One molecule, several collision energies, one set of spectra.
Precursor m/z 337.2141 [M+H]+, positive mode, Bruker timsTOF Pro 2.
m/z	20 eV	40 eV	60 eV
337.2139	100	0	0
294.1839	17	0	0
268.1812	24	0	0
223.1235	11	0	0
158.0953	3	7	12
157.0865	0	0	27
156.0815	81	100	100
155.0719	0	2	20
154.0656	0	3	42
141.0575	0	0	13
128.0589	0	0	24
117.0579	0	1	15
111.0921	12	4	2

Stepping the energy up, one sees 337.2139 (C19H25N6+) lose its lead to 156.0815 (C11H10N+).
Major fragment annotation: 268.1812 C17H22N3+, 223.1235 C15H15N2+, 158.0953 C11H12N+, 156.0815 C11H10N+, 154.0656 C11H8N+, 141.0575 C10H7N+, 111.0921 C6H11N2+
Elemental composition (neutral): C19H24N6
Write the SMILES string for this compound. Cc1cc(CN2CC(N(C)C)C(n3ccnn3)C2)cc2cccnc12
Compound: (3R,4S)-N,N-dimethyl-1-[(8-methylquinolin-6-yl)methyl]-4-(1H-1,2,3-triazol-1-yl)pyrrolidin-3-amine
